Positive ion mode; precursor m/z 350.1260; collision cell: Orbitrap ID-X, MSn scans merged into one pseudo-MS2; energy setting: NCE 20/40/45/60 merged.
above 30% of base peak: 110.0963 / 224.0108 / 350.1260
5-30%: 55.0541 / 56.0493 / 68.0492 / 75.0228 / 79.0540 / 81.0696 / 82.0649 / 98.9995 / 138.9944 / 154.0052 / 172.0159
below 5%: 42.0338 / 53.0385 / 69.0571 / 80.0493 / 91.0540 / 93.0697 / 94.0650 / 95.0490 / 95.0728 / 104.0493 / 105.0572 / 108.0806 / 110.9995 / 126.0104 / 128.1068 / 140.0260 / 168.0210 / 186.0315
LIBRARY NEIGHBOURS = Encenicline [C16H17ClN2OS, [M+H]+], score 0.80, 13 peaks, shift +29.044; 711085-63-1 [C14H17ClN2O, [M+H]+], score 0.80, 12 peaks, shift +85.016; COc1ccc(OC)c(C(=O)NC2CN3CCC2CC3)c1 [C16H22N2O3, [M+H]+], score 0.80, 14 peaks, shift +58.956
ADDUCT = [M+H]+
CANDIDATE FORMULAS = C17H20ClN3O3 (-1.7 ppm), C10H17ClFN9O2 (+2.7 ppm), C16H17F2N5S (+4.2 ppm); 39 CHNOPSFCl formulas within 5 ppm
FORMULA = C17H20ClN3O3
RDBE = 9
CLASS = Benzoxazines / Benzoxazinones
SMILES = C(=O)(NC1CN2CCC1CC2)c1cc(Cl)cc2c1OCC(=O)N2C
NAME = Azasetron
